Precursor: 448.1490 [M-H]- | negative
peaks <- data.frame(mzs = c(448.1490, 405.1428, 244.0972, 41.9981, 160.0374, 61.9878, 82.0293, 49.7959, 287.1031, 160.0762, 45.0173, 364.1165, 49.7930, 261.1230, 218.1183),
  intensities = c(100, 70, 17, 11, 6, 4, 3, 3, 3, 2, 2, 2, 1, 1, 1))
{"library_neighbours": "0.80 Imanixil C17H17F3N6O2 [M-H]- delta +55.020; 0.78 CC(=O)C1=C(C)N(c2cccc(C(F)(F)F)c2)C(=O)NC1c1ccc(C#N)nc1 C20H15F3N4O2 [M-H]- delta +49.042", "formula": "C22H22F3N3O4", "precursor_ion": "C22H21F3N3O4-", "neutral_losses": "CHNO (isocyanic acid) to 405.1428", "diagnostic_ions": "41.9981 = cyanate", "groups": "amide, methoxy, urea, benzene ring, trifluoromethyl", "smiles": "C(COC)Oc1ccc(C2NC(=O)NC(C)=C2C(=O)Nc2ccccc2C(F)(F)F)cc1", "instrument": "Orbitrap ID-X", "collision_energy": "NCE 20%"}
